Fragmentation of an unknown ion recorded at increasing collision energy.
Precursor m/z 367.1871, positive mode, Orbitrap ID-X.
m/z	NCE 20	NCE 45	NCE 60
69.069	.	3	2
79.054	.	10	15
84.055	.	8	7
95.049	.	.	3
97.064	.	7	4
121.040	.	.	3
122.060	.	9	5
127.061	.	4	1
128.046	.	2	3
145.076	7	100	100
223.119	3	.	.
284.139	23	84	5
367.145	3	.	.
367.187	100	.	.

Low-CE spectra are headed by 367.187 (C19H23N6O2+); high-CE spectra are headed by 145.076 (C9H9N2+).
ADDUCT	[M+H]+
FORMULA	C19H22N6O2
SMILES	Cn1ncnc1C(=O)NC1CC(Cn2ccnc2-c2ccccc2)CC1O
